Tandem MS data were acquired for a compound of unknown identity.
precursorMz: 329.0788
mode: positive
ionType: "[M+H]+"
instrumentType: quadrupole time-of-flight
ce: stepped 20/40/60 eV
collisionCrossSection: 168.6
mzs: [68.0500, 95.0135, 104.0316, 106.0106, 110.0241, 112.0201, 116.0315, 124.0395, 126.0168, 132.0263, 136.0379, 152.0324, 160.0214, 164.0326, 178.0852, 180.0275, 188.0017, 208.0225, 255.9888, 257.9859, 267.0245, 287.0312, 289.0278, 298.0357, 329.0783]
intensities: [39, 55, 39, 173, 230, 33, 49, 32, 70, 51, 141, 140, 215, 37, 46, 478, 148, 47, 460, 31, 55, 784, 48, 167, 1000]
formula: C11H15F3N2O4S
smiles: c1cc(C(=O)N(CCC)CC(F)(F)F)oc1S(=O)(=O)NC
